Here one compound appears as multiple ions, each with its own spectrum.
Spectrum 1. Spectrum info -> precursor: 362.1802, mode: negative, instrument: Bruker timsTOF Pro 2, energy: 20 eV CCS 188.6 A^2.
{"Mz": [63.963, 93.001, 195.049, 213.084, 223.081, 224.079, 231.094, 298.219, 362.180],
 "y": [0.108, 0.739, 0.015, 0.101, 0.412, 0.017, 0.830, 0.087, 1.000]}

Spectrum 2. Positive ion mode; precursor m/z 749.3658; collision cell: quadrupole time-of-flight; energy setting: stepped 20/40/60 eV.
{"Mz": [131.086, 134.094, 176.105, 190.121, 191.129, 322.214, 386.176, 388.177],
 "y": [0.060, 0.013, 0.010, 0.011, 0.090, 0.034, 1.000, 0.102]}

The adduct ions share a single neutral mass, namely 363.1875 from 362.1802 as [M-H]-, 363.1883 from 749.3658 as [2M+Na]+.
{"formula": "C20H29NO3S", "fragments": "from the [2M+Na]+ precursor, 386.176 C20H29NNaO3S+, 131.086 C10H11+", "smiles": "CC1CCCCC1NC(=O)C(C)S(=O)(=O)Cc1ccccc1C1CC1"}
